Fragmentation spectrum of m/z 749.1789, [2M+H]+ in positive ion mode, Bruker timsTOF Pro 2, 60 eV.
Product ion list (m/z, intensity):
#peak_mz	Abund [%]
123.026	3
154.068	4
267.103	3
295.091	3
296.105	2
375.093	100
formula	C17H15FN4O3S
name	2-fluoro-5-methanesulfonyl-N-[3-(4-methyl-4H-1,2,4-triazol-3-yl)phenyl]benzamide
smiles	C(=O)(Nc1cccc(-c2nncn2C)c1)c1cc(S(C)(=O)=O)ccc1F
